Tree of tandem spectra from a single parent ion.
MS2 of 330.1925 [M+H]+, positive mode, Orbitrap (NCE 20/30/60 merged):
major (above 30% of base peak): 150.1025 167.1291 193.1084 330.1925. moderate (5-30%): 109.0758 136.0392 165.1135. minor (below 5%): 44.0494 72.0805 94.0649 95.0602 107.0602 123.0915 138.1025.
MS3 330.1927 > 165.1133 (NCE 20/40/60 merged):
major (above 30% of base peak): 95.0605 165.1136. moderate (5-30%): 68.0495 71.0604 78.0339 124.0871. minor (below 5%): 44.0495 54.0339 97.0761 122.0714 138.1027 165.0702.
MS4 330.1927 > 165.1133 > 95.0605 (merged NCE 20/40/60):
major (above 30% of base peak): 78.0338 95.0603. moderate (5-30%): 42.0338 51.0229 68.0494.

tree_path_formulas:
C17H24N5O2+ -(C9H11NO2)-> C8H13N4+ -(C3H6N2)-> C5H7N2+
Which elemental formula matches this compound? C17H23N5O2. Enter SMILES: CCOc1ccccc1NC(=O)NCc1cc(C)nc(N(C)C)n1.
